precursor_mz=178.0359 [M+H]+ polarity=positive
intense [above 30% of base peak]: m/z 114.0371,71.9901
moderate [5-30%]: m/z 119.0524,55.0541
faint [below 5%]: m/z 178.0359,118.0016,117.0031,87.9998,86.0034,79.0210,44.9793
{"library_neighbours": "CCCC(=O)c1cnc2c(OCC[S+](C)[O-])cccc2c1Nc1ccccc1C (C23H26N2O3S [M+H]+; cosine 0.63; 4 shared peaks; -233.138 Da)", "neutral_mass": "177.0282", "formula": "C6H11NOS2", "class": "Organosulfur compounds > Sulfoxides", "smiles": "C(CCCN=C=S)[S+](C)[O-]", "name": "4-Methylsulfinylbutyl isothiocyanate", "instrument": "Orbitrap ID-X", "collision_energy": "NCE 15/20/60 merged"}
